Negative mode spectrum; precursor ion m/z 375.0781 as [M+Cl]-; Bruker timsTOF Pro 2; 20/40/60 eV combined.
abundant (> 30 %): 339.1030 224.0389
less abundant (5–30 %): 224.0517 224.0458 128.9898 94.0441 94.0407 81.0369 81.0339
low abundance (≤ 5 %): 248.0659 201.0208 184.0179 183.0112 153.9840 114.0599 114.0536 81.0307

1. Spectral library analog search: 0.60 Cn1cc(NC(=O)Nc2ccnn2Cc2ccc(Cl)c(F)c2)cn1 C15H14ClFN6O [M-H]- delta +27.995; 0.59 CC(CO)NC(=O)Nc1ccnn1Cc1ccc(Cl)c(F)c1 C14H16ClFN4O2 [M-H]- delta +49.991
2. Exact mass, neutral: 340.1102
3. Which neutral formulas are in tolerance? C13H22FO7P (-0.1 ppm), C15H18ClFN4O2 (-4.5 ppm), C8H17F5N6OS (-5.2 ppm), C12H19ClF2N4O3 (-7.9 ppm), C14H12F4N6 (+8.1 ppm); 82 CHNOPSFCl formulas within 10 ppm
4. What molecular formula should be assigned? C15H18ClFN4O2
5. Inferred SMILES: C(C)(C)(O)CNC(=O)Nc1ccnn1Cc1ccc(Cl)c(F)c1
